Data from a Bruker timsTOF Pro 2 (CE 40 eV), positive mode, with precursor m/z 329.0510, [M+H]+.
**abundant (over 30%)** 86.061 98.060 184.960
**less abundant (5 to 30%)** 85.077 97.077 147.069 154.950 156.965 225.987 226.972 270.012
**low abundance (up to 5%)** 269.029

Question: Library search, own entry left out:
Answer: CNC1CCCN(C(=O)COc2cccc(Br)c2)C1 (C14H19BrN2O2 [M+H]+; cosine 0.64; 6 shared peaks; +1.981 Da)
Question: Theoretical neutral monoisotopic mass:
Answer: 328.0423
Question: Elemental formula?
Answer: C13H17BrN2O3
Question: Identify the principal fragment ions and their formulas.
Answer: 270.012 C11H13BrNO2+, 225.987 C9H9BrNO+, 184.960 C7H6BrO+, 98.060 C5H8NO+, 86.061 C4H8NO+
Question: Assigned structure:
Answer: CC(=O)NCCNC(=O)CCOc1cccc(Br)c1
Question: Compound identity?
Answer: 3-(3-bromophenoxy)-N-(2-acetamidoethyl)propanamide
